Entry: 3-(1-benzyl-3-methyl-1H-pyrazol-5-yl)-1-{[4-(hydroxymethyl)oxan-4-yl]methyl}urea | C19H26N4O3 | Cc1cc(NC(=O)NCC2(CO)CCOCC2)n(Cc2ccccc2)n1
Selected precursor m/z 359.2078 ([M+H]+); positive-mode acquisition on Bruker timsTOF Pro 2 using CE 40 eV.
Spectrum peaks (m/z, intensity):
Large (> 30 %):
91.055
Medium (5–30 %):
110.072	188.119	214.098
Small (≤ 5 %):
124.051	129.092
Collision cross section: 192.9
